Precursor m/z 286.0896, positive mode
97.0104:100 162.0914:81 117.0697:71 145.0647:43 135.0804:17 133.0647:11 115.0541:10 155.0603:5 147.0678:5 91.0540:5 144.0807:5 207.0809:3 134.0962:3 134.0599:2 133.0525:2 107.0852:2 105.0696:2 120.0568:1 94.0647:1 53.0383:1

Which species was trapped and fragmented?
[M+H-H2O]+
Which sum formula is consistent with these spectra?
C16H17NO3S
Which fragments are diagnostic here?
91.0540 = benzyl/tropylium
Can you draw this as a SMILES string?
c1cc(CC(=O)NCC(O)c2ccc3c(c2)CCO3)cs1
Instrument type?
Orbitrap ID-X
Which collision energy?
NCE 60
